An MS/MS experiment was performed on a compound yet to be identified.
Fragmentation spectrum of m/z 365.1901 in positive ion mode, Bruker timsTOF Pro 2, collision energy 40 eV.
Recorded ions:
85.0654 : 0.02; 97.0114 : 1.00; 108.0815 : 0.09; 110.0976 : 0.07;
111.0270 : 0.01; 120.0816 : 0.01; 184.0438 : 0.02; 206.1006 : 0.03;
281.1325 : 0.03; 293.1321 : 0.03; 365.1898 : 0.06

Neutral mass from [M+H]+: 365.1901 - 1.0073 = 364.1828 Da.
Accurate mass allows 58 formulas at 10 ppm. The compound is C19H28N2O3S (+2.1 ppm, 7 rings plus double bonds).
With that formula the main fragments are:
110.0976 C7H12N+, loss of C12H17NO3S
108.0815 C7H10N+, loss of C12H19NO3S
97.0114 C5H5S+, loss of C14H24N2O3
Q: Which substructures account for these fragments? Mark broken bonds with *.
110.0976 *C1CC12CCNCC2
108.0815 *C1CC12CCNCC2
97.0114 *Cc1ccsc1
Everything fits C1CC2(CCN1)CC2N(Cc1ccsc1)C(=O)COC1CCOCC1, a C19H28N2O3S molecule.
Exact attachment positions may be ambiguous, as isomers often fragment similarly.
